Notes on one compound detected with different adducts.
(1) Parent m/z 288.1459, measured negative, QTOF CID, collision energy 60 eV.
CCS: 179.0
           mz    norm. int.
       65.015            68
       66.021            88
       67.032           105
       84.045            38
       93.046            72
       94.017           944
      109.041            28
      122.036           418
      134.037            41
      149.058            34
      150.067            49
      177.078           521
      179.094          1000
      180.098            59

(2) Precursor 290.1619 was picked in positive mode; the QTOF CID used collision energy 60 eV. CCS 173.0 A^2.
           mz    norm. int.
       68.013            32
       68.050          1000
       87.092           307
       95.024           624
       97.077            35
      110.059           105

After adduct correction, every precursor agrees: 289.1532 from 288.1459 as [M-H]-; 289.1546 from 290.1619 as [M+H]+.
1. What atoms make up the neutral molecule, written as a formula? C14H19N5O2
2. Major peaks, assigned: from the [M-H]- precursor, 179.094 C8H11N4O-, 177.078 C8H9N4O-, 122.036 C5H4N3O-, 67.032 C3H3N2-, 66.021 C3H2N2-
3. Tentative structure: C1CN(C(=O)c2cn[nH]c2)CCN1Cc1c(C)noc1C
